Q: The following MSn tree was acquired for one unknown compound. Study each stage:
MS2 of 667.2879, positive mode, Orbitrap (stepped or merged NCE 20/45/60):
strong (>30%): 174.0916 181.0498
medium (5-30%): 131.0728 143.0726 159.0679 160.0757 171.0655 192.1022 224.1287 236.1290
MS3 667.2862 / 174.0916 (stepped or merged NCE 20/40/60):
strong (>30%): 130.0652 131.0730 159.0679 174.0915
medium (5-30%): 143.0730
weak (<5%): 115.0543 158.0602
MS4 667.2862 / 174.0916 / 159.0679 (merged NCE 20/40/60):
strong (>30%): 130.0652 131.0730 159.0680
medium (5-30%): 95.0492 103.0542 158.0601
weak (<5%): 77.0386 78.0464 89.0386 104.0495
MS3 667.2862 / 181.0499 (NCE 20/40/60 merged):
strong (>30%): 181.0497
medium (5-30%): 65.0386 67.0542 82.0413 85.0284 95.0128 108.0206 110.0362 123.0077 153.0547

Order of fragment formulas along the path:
C35H43N2O11+, minus C24H31NO10 gives C11H12NO+, minus CH3 gives C10H9NO+
C35H43N2O11+, minus C26H34N2O7 gives C9H9O4+
- which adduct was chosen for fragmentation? [M+H]+
- Formula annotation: C35H42N2O11
- Which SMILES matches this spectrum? CCOC(=O)Oc1c(OC)cc(C(=O)OC2CC3CN4CCc5c([nH]c6cc(OC)ccc56)C4CC3C(C(=O)OC)C2OC)cc1OC
- Name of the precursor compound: syrosingopine
